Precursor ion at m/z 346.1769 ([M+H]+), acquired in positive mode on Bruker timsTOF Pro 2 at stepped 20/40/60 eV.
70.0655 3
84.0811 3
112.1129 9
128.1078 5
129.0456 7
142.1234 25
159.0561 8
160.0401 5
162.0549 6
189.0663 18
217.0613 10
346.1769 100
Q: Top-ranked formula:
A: C18H23N3O4
Q: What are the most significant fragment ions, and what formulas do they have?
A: 217.0613 C11H9N2O3+, 189.0663 C10H9N2O2+, 159.0561 C9H7N2O+, 142.1234 C8H16NO+, 112.1129 C7H14N+
Q: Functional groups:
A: amide; methoxy; benzene ring; morpholine; pyrimidine
Q: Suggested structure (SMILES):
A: COc1cccc2ncn(CC(=O)N3CC(C)OC(C)(C)C3)c(=O)c12
